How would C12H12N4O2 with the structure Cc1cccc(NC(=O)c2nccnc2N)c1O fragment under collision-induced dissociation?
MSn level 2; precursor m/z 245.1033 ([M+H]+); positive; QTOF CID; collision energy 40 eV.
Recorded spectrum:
tall [>30%]: 94.041 [C4H4N3+]
medium [5-30%]: 227.093 [C12H11N4O+] 200.083 [C11H10N3O+] 171.056
short [<5%]: 210.068 [C12H8N3O+] 198.067 [C11H8N3O+] 173.073 146.060 134.061 [C8H8NO+] 124.077 [C7H10NO+] 96.057 [C4H6N3+] 77.041 [C6H5+]
CCS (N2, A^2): 159.0
